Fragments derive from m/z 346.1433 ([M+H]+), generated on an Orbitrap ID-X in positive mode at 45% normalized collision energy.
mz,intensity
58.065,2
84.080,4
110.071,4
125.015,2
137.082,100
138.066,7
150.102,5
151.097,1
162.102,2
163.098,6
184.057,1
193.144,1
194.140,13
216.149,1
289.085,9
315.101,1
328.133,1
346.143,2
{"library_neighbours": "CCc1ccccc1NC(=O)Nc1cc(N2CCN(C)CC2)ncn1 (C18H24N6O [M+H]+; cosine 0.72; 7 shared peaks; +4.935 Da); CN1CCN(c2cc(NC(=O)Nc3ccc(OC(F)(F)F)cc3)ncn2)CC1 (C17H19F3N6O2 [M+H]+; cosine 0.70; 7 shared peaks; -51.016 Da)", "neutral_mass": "345.1356", "formula": "C17H20ClN5O", "fragments": "289.085 C14H14ClN4O+; 194.140 C9H16N5+; 163.098 C8H11N4+; 138.066 C6H8N3O+; 137.082 C6H9N4+", "diagnostic_ions": "125.015 = chlorobenzyl", "smiles": "n1cnc(N2CCN(C)CC2)cc1NC(=O)Cc1ccc(Cl)cc1"}
